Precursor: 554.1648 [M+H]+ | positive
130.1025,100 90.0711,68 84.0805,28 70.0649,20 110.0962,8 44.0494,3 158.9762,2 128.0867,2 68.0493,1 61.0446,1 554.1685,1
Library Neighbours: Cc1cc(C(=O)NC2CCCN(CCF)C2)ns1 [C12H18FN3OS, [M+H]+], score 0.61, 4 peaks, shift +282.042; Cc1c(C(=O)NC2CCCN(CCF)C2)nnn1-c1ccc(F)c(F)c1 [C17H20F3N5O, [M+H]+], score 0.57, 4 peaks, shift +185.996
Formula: C31H30Cl2FNO3
Diagnostic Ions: 70.0649 = pyrrolinium (proline/pyrrolidine immonium)
Class: Linear diarylheptanoids
Groups: carboxylic acid, tertiary amine, benzene ring, pyrrolidine, aryl chloride
Name: Amcenestrant
Smiles: O=C(O)c1ccc2c(c1)CCCC(c1ccc(Cl)cc1Cl)=C2c1ccc(OC2CCN(CCCF)C2)cc1
Instrument: Orbitrap ID-X
Collision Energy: 45% (normalized)
